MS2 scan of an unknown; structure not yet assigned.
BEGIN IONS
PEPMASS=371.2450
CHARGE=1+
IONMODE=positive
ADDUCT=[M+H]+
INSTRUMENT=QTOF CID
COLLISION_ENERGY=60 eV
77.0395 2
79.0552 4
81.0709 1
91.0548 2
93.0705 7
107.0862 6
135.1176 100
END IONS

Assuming [M+H]+, subtracting the adduct gives 371.2450 - 1.0073 = 370.2377 Da for the neutral.
36 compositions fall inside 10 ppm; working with C21H30N4O2 (+2.3 ppm; RDBE 9).
With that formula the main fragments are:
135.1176 C10H15+, loss of C11H16N4O2
107.0862 C8H11+, loss of C13H20N4O2
93.0705 C7H9+, loss of C14H22N4O2
79.0552 C6H7+, loss of C15H24N4O2
Which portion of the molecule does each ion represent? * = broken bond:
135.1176 *C12CC3CC(CC(C3)C1)C2
It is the C21H30N4O2 compound drawn as O=C(NCCc1ncc[nH]1)C1CCCN1C(=O)C12CC3CC(CC(C3)C1)C2.
